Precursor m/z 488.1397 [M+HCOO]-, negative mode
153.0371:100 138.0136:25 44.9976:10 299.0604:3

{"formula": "C24H21N5O2S", "name": "3-[2-(1H-INDOL-3-YL)ETHYL]-2-[(3-METHOXYBENZYL)SULFANYL]-4(3H)-PTERIDINONE", "smiles": "c12ccccc1c(CCn1c(SCc3cccc(OC)c3)nc3nccnc3c1=O)c[nH]2", "instrument": "Orbitrap ID-X", "collision_energy": "NCE 15/20/60 merged"}
